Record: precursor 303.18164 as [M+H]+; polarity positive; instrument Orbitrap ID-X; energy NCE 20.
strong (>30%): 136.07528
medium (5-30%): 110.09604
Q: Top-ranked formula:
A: C16H22N4O2
Q: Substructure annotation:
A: amide
Q: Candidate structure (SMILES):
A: Cc1nc(C2(NC(=O)c3cccn3C(C)C)CCCC2)no1
